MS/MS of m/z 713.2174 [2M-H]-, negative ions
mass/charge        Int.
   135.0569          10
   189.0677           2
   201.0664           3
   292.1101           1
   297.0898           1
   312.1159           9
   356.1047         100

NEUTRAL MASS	357.1125
FORMULA	C18H16FN3O4
FRAGMENTS	356.1047 C18H15FN3O4-; 135.0569 C7H7N2O-
NAME	5-{[1-(2-fluorophenyl)-2-oxopyrrolidin-3-yl](methyl)carbamoyl}pyridine-2-carboxylic acid
SMILES	CN(C(=O)c1ccc(C(=O)O)nc1)C1CCN(c2ccccc2F)C1=O
INSTRUMENT	Bruker timsTOF Pro 2
COLLISION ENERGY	stepped 20/40/60 eV
CCS	255.6
